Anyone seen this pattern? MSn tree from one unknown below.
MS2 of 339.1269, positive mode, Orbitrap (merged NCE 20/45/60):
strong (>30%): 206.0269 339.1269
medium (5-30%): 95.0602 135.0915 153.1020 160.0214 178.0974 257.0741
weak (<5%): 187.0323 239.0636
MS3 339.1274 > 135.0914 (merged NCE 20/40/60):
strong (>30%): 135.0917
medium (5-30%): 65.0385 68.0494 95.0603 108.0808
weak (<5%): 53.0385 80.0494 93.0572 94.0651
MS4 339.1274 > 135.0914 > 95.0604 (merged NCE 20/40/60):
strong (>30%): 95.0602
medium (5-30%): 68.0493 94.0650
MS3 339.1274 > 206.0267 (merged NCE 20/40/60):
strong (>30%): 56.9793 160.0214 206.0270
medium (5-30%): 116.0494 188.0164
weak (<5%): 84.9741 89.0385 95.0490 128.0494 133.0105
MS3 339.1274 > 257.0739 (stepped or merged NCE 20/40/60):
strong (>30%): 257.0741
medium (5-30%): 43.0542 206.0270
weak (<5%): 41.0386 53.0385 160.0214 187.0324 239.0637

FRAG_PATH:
C18H19N4OS+ -(C10H8N2OS)-> C8H11N2+ -(C3H4)-> C5H7N2+
C18H19N4OS+ -(C4H6N2)-> C14H13N2OS+
1. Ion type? [M+H]+
2. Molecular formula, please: C18H18N4OS
3. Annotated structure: Cc1cnn(CC2CN(C(=O)c3csc(-c4ccccc4)n3)C2)c1
